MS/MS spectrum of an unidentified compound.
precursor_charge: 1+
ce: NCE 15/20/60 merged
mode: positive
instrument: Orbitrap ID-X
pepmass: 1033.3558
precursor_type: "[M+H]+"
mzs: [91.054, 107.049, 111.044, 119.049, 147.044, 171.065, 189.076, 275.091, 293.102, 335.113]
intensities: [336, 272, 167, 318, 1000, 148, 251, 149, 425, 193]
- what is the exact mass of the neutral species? 1032.3475
- Precursor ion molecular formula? C49H61O24+
- Which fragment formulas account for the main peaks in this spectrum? 189.076 C8H13O5+; 147.044 C9H7O2+; 119.049 C8H7O+; 107.049 C7H7O+; 91.054 C7H7+
- Interpret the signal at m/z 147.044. C9H7O2+
- Proposed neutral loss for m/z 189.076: C41H48O19
- Diagnostic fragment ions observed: 147.044 = coumaroyl acylium, 107.049 = hydroxybenzyl, 91.054 = benzyl/tropylium
- what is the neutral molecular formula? C49H60O24
- Sum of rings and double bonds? 20
- To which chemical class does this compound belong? Organic oxygen compounds > Organooxygen compounds > Carbohydrates and carbohydrate conjugates
- Detected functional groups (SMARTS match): ester; ketone; phenol; alcohol; benzene ring
- What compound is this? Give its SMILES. C1(C)OC(OC2C(C)OC(OC3C(C)OC(c4c(O)cc(OC5OC(CO)C(O)C5O)c(C(=O)CCc5ccc(O)cc5)c4O)C(O)C3O)C(O)C2OC(=O)C=Cc2ccc(O)cc2)C(O)C(O)C1OC(C)=O
